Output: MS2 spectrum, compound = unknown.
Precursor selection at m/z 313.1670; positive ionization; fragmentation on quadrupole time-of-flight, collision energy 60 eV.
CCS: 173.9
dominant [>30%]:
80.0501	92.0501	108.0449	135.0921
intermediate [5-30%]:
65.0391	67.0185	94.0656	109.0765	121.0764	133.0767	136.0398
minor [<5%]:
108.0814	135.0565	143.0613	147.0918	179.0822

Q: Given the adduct [M+H]+, what is the neutral mass? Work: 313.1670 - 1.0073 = 312.1597 Da.
10 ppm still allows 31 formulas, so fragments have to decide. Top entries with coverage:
C14H21FN4O3 -0.1 ppm, 99%
C15H25N2O3P -1.8 ppm, 99%
C16H25ClN2O2 -2.3 ppm, 99%
C17H20N4O2 +3.5 ppm, 100%
Result: C17H20N4O2 explains the most MS/MS signal at +3.5 ppm, RDBE 10.
Peak-by-peak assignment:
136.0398 C7H6NO2+, loss of C10H15N3
135.0921 C8H11N2+, loss of C9H10N2O2
133.0767 C8H9N2+, loss of C9H12N2O2
121.0764 C7H9N2+, loss of C10H12N2O2
109.0765 C6H9N2+, loss of C11H12N2O2
108.0449 C6H6NO+, loss of C11H15N3O
92.0501 C6H6N+, loss of C11H15N3O2
80.0501 C5H6N+, loss of C12H15N3O2
67.0185 C4H3O+, loss of C13H18N4O
Candidate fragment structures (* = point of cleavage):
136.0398 *C(=O)c1cc(C)nc(O)c1
109.0765 *N(*)c1cc(C)ccn1
108.0449 *c1cc(C)nc(O)c1
92.0501 *c1cc(C)ccn1
Result: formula C17H20N4O2, SMILES Cc1ccnc(N2CCN(C(=O)c3cc(C)nc(O)c3)CC2)c1
